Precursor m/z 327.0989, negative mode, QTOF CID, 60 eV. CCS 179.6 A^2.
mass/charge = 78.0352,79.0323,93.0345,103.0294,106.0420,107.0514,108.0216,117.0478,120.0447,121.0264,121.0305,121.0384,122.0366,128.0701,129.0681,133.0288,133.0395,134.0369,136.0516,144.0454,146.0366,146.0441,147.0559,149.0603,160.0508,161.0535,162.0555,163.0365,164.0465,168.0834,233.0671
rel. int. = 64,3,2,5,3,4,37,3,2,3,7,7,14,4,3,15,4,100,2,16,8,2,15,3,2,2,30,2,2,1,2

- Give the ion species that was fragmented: [M-H]-
- Formulas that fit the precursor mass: C16H22FO2PS (-0.1 ppm), C17H16N2O5 (+0.8 ppm), C12H22F2N2O2S2 (-8.8 ppm); 69 CHNOPSFCl formulas within 10 ppm
- Formula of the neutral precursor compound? C17H16N2O5
- Give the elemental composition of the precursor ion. C17H15N2O5-
- Functional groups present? carboxylic acid, amide, methoxy, benzene ring, pyridine
- Translate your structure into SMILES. COc1cccc2c1OCC(NC(=O)c1ccc(C(=O)O)nc1)C2
